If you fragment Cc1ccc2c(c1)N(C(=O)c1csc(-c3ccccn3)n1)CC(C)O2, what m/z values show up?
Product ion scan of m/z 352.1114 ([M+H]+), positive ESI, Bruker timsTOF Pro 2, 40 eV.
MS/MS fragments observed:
abundant, 30-100%:
161.0175	189.0124
low abundance, 0-5%:
78.0342	207.0236
Ion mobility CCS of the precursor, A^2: 180.5
